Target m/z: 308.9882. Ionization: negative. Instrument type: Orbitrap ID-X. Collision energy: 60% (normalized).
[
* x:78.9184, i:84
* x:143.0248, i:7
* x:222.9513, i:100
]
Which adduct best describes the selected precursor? [M-H]-. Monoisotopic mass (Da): 309.9953. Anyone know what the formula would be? C12H11BrN2O3. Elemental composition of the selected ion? C12H10BrN2O3-. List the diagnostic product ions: 78.9184 = bromide. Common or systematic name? 3-(6-Bromo-4-oxoquinazolin-3(4H)-yl)-2-methylpropanoic acid. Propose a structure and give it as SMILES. c1cc(Br)cc2c(=O)n(CC(C)C(=O)O)cnc12.
